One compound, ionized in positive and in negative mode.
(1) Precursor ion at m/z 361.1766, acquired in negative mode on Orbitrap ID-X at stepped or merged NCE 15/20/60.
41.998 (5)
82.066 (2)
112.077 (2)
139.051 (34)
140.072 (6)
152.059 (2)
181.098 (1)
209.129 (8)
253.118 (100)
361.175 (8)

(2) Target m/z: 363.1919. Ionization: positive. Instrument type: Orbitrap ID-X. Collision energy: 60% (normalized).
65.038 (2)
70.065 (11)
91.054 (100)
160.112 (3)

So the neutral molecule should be 362.1839 from 361.1766 as [M-H]-, 362.1846 from 363.1919 as [M+H]+.
Formula: C19H26N2O5
Fragments: from the [M-H]- precursor, 253.118 C12H17N2O4-; 209.129 C11H17N2O2-; 140.072 C7H10NO2-; 139.051 C6H7N2O2-; 41.998 CNO-
Smiles: CC(C)CC(NC(=O)C1CCCN1C(=O)OCc1ccccc1)C(=O)O
Name: Prolylleucine
